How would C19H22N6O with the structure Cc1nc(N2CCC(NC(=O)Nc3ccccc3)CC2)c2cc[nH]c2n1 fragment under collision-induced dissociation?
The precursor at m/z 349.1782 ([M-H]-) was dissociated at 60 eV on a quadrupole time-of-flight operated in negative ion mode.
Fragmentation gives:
92.0508	43	C6H6N-
105.0458	29	C6H5N2-
106.0412	6
107.0615	8	C6H7N2-
116.0256	18	C6H2N3-
131.0355	12	C6H3N4-
131.0403	6
132.0551	10	C7H6N3-
146.0595	94	C9H8NO-
147.0678	39	C7H7N4-
157.0519	26	C8H5N4-
159.0676	99	C8H7N4-
171.0683	45	C9H7N4-
173.0828	43	C9H9N4-
185.0820	3	C10H9N4-
197.0836	9	C11H9N4-
199.0986	14	C11H11N4-
213.1149	21	C12H13N4-
230.1418	100	C12H16N5-
